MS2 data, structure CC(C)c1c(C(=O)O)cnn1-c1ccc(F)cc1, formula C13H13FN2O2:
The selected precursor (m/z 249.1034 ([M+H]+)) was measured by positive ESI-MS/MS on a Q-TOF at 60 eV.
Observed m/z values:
Intense, 30-100%: [95.0300 [C6H4F+],109.0456 [C7H6F+],134.0412]
Moderate, 5-30%: [74.0161,75.0241,83.0300,107.0301,122.0407,135.0486,146.0412 [C9H5FN+],148.0565,162.0709]
Collision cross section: 154.0
